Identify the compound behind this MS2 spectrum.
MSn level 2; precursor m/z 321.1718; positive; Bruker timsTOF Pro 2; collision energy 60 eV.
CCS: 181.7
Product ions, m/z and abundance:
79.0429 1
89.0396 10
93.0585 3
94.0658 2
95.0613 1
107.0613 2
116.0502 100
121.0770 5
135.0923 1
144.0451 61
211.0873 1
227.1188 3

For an [M+H]+ ion, the uncharged species has mass 321.1718 - 1.0073 = 320.1645 Da.
Within 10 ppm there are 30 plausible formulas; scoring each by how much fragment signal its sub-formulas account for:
C16H21FN4O2 -1.0 ppm, 99%
C19H20N4O +2.5 ppm, 100%
C17H25N2O2P -2.6 ppm, 99%
Candidate C19H20N4O preferred (+2.5 ppm, RDBE 12); candidates such as C16H21FN4O2 achieve the same coverage only with more heteroatom kinds.
Working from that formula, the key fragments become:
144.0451 C9H6NO+, loss of C10H15N3
121.0770 C7H9N2+, loss of C12H12N2O
116.0502 C8H6N+, loss of C11H15N3O
93.0585 C6H7N+, loss of C13H14N3O
Bond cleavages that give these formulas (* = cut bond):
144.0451 *C(=O)c1ccc2[nH]ccc2c1
116.0502 *c1ccc2[nH]ccc2c1
Compound: CC1CN(C(=O)c2ccc3[nH]ccc3c2)CCN1c1ccncc1; Formula: C19H20N4O
Any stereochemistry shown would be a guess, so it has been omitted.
